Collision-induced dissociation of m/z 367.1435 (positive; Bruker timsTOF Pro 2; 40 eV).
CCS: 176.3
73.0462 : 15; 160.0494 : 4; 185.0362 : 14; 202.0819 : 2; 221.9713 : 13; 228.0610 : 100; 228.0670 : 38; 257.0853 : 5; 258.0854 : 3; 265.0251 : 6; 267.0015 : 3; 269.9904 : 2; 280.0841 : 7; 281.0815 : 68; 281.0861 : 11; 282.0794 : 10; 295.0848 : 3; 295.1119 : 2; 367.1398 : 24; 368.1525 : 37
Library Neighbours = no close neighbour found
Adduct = [M+Na]+
Neutral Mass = 344.1536
Formula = C19H21FN2O3
Smiles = CN(C)C(=O)COc1ccccc1C(=O)NCCc1cccc(F)c1
